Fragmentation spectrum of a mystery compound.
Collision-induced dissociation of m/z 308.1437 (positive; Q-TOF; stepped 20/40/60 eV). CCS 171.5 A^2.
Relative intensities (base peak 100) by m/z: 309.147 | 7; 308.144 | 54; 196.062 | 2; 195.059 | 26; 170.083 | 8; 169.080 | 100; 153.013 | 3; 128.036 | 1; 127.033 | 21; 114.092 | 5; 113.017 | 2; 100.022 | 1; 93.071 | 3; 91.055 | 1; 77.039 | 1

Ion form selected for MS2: [M+H]+. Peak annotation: 195.059 C9H11N2OS+; 169.080 C8H13N2S+; 127.033 C5H7N2S+. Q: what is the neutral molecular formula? C15H21N3O2S. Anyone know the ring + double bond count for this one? 7. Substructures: urea; thiazole. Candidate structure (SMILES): CC1CCc2nc(NC(=O)NC3CC4CCC3O4)sc2C1.
